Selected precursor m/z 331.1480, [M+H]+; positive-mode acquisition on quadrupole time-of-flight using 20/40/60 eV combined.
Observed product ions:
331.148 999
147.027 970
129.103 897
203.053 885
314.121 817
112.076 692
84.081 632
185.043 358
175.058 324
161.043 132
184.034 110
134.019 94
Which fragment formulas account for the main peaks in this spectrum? 203.053 C12H11OS+; 147.027 C9H7S+; 129.103 C6H13N2O+. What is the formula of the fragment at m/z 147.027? C9H7S+. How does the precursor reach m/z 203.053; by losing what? C6H12N2O. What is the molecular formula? C18H22N2O2S. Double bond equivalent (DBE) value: 9. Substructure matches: amide, benzene ring, piperidine, thiophene. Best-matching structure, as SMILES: NC(=O)C1CCCN(C(=O)CCCc2csc3ccccc23)C1. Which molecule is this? 1-[4-(1-benzothiophen-3-yl)butanoyl]piperidine-3-carboxamide.
